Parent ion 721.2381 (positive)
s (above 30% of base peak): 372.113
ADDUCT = [2M+Na]+
FORMULA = C17H17F2N3O3
PRECURSOR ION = C34H34F4N6NaO6+
FRAGMENTS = 372.113 C17H17F2N3NaO3+
INSTRUMENT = Bruker timsTOF Pro 2
COLLISION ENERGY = 20 eV
CCS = 240.3
